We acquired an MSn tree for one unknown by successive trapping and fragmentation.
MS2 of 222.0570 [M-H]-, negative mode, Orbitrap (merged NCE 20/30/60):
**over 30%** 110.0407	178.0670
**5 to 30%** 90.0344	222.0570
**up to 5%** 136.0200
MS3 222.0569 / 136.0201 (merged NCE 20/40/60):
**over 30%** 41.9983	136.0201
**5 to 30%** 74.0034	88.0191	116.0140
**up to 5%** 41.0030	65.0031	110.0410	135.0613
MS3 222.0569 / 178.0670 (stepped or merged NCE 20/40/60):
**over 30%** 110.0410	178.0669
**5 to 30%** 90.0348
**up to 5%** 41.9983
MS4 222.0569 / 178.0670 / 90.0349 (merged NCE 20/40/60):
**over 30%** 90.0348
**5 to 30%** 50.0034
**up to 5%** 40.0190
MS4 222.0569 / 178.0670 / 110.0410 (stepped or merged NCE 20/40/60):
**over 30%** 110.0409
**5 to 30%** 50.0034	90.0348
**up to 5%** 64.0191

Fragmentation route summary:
C11H9FNO3-, minus C4H6O2 gives C7H3FNO-
C11H9FNO3-, minus CO2 gives C10H9FNO-, minus C4H5FO gives C6H4N-
C11H9FNO3-, minus CO2 gives C10H9FNO-, minus C4H4O gives C6H5FN-
Write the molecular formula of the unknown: C11H10FNO3. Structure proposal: O=C(O)C1(C(=O)Nc2cccc(F)c2)CC1.
